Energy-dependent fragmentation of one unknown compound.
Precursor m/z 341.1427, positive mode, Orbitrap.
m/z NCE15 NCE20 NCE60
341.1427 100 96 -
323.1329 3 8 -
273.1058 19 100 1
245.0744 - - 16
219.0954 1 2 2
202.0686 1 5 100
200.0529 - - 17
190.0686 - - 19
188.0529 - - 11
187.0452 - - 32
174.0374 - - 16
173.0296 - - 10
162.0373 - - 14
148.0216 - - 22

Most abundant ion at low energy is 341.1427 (C18H21N4OS+); at high energy it is 202.0686 (C12H12NS+).
What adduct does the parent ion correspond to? [M+H]+
Fragment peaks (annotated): 273.1058 C15H17N2OS+; 245.0744 C13H13N2OS+; 202.0686 C12H12NS+; 200.0529 C12H10NS+; 190.0686 C11H12NS+; 188.0529 C11H10NS+; 187.0452 C11H9NS+; 174.0374 C10H8NS+
Chemical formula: C18H20N4OS
Translate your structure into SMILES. O=C(CCn1ccnc1)N1CCCC(c2nc3ccccc3s2)C1
